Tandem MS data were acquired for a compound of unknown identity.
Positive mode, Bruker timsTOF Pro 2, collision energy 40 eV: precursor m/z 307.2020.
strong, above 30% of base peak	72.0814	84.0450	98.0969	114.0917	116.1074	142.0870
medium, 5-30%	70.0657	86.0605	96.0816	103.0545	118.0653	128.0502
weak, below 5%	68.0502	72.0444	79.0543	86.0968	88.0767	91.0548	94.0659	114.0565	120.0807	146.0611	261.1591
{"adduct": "[M+H]+", "formula": "C17H26N2O3", "smiles": "CC1CN(C(=O)NCC(OCC)c2ccccc2)CCCO1", "name": "N-(2-ethoxy-2-phenylethyl)-2-methyl-1,4-oxazepane-4-carboxamide"}
